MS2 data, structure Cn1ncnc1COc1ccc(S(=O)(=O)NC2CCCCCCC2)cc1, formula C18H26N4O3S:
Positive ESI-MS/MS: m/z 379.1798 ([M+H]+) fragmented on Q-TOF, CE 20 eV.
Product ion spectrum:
(69.070, 44) <C5H9+>;
(96.056, 48) <C4H6N3+>;
(97.064, 37);
(111.118, 90) <C8H15+>;
(188.083, 20) <C10H10N3O+>;
(252.044, 351);
(254.042, 25);
(269.071, 999);
(271.068, 66);
(379.180, 108) <C18H27N4O3S+>
